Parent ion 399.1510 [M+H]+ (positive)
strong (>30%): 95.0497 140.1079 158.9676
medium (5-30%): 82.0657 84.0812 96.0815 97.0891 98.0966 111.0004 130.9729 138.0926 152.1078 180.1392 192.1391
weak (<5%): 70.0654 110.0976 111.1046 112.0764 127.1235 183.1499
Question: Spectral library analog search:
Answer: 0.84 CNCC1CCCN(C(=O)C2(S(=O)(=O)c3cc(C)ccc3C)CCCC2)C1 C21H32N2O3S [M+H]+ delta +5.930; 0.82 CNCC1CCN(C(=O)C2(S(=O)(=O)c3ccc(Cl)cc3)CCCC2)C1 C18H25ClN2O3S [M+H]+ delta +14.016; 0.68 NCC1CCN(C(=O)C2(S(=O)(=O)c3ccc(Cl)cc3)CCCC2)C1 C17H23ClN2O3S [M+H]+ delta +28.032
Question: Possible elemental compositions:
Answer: C27H23ClO (0.0 ppm), C19H24ClF5O (+0.4 ppm), C19H27ClN2O3S (+1.6 ppm); 147 CHNOPSFCl formulas within 10 ppm
Question: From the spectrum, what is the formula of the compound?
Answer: C19H27ClN2O3S
Question: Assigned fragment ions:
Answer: 180.1392 C11H18NO+; 158.9676 C6H4ClOS+; 140.1079 C8H14NO+; 95.0497 C6H7O+; 82.0657 C5H8N+
Question: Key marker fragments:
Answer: 84.0812 = tetrahydropyridinium (piperidine type)
Question: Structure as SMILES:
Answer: CNCC1CCCN(C(=O)C2(S(=O)(=O)c3ccc(Cl)cc3)CCCC2)C1
Question: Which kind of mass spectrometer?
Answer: Bruker timsTOF Pro 2
Question: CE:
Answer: 60 eV
Question: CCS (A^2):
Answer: 188.5
